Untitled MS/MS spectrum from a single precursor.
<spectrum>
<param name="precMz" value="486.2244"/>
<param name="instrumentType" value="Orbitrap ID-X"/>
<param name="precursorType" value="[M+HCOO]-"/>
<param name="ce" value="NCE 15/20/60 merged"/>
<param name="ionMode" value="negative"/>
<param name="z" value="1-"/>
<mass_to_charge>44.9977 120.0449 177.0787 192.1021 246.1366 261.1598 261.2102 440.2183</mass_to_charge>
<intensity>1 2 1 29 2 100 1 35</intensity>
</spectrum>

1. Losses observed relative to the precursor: CH2O2 (formic acid from the adduct) to 440.2183
2. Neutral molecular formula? C24H31N3O5
3. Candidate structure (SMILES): O=C(NCc1cccc(OC)c1)C1(C)CCCN(C(=O)Nc2cc(OC)cc(OC)c2)C1
4. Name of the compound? N1-(3,5-DIMETHOXYPHENYL)-N3-[(3-METHOXYPHENYL)METHYL]-3-METHYLPIPERIDINE-1,3-DICARBOXAMIDE
